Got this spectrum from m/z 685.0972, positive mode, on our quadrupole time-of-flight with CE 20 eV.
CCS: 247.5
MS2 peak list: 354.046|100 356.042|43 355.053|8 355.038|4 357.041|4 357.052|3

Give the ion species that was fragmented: [2M+Na]+. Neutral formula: C16H14ClN3OS. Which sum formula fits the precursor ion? C32H28Cl2N6NaO2S2+.
